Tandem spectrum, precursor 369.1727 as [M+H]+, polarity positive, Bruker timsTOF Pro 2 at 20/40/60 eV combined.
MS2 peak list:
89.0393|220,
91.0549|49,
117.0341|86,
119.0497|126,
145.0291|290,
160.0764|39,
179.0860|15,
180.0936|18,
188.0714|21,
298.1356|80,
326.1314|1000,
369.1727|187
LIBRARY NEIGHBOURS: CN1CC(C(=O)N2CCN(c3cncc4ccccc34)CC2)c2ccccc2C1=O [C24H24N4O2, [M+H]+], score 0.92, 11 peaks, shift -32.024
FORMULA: C20H21FN4O2
FRAGMENTS: 326.1314 C18H17FN3O2+; 298.1356 C17H17FN3O+; 145.0291 C9H5O2+; 119.0497 C8H7O+
GROUPS: amide; lactam; benzene ring; pyridine; piperazine; aryl fluoride
SMILES: CN1CC(C(=O)N2CCN(c3cncc(F)c3)CC2)c2ccccc2C1=O
NAME: 4-[4-(5-fluoropyridin-3-yl)piperazine-1-carbonyl]-2-methyl-1,2,3,4-tetrahydroisoquinolin-1-one
